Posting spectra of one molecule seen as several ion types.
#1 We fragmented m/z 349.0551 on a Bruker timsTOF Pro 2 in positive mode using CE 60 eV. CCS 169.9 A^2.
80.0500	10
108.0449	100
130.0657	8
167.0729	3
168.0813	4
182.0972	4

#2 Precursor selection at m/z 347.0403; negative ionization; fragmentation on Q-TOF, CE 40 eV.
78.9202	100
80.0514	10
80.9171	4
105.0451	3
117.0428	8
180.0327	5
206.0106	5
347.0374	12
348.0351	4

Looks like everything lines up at 348.0478 from 349.0551 as [M+H]+; 348.0476 from 347.0403 as [M-H]- neutral.
Predicted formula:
C16H17BrN2O2
Which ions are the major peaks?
from the [M-H]- precursor, 105.0451 C6H5N2-, 80.0514 C5H6N-, 78.9202 Br-
Structure, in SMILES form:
Cc1[nH]ccc1C(=O)N1CCOC(c2ccccc2Br)C1
